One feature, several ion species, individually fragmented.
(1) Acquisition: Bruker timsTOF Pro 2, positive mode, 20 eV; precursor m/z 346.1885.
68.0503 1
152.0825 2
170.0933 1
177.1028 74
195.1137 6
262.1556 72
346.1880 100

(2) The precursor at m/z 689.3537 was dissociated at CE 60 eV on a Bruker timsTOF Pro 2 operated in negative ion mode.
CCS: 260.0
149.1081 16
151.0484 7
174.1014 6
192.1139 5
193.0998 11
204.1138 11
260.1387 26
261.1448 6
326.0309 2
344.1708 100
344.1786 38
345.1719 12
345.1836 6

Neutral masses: 345.1812 from 346.1885 as [M+H]+, 345.1805 from 689.3537 as [2M-H]-.
{"formula": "C17H23N5O3", "fragments": "from the [M+H]+ precursor, 262.1556 C14H20N3O2+; 177.1028 C10H13N2O+", "smiles": "Cc1noc(C2CC(O)CN2C(=O)c2cc(C3CCCCC3)n[nH]2)n1", "name": "(3S,5R)-1-(3-cyclohexyl-1H-pyrazole-5-carbonyl)-5-(3-methyl-1,2,4-oxadiazol-5-yl)pyrrolidin-3-ol"}
